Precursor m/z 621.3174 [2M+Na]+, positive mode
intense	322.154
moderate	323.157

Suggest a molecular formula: C17H21N3O2. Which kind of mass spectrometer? Bruker timsTOF Pro 2. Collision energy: 40 eV. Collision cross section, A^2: 236.1.
